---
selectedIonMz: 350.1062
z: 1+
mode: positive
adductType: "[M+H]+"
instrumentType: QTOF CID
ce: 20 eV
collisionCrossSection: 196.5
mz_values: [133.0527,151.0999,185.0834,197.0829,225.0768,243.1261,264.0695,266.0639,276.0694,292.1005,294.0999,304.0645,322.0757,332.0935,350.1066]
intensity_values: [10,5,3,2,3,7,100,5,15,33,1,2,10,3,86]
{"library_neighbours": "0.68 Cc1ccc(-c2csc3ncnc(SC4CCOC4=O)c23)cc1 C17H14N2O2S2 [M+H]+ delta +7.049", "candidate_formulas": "C16H17FN3O3P (-0.7 ppm), C17H19NO5S (+1.5 ppm), C9H15F4N5O5 (-5.8 ppm), C15H18F3NO3S (+8.5 ppm); 86 CHNOPSFCl formulas within 10 ppm", "formula": "C17H19NO5S", "fragments": "292.1005 C15H18NO3S+, 276.0694 C14H14NO3S+, 264.0695 C13H14NO3S+", "smiles": "CCOCC(=O)Nc1ccc(Oc2ccc(S(C)(=O)=O)cc2)cc1"}
